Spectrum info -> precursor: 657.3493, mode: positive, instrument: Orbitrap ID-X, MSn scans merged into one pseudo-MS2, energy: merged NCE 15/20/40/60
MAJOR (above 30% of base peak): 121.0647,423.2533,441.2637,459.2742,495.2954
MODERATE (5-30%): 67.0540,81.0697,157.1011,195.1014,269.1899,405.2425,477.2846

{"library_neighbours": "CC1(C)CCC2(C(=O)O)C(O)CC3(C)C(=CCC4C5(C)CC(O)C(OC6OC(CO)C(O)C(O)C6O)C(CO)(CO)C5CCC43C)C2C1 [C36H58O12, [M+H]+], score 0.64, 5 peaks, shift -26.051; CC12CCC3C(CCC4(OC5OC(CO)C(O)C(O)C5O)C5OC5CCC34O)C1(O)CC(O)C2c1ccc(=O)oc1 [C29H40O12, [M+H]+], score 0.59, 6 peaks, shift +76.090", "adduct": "[M+H]+", "formula": "C33H52O13", "precursor_ion": "C33H53O13+", "fragments": "495.2954 C27H43O8+; 459.2742 C27H39O6+; 121.0647 C8H9O+", "neutral_losses": "C6H10O5 (an anhydrohexose) to 495.2954", "class": "Steroids and steroid derivatives / Steroidal glycosides", "smiles": "CC(O)(C(=O)C1CC1(CO)COC1OC(CO)C(O)C(O)C1O)C1C(O)CC2C3CC=C4CC(O)CC(O)C4(C)C3C(O)CC21C"}
